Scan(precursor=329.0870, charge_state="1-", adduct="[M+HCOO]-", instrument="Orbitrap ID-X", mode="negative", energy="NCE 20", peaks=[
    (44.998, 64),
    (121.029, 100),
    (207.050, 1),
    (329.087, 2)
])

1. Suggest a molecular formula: C13H16O7
2. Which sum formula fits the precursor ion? C14H17O9-
3. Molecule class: Organooxygen compounds
4. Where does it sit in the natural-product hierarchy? Shikimates and Phenylpropanoids > Phenolic acids (C6-C1) > Simple phenolic acids
5. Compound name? Helicin
6. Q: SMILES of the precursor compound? O=Cc1ccccc1OC1OC(CO)C(O)C(O)C1O
7. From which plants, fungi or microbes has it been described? Crepis foetida
